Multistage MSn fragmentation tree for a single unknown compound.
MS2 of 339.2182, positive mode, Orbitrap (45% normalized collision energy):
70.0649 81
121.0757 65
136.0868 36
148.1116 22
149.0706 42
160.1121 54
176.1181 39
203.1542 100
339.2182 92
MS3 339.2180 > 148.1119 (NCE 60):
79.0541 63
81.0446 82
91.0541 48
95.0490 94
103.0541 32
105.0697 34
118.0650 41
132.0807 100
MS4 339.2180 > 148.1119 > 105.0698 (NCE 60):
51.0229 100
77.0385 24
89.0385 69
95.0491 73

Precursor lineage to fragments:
C20H27N4O+ -(C10H13N3O)-> C10H14N+ -(C2H5N)-> C8H9+
Q: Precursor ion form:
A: [M+H]+
Q: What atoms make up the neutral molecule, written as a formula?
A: C20H26N4O
Q: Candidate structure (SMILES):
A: Cc1cccc(N2CCN(C(=O)C3CCc4cncn4C3)CC2)c1C
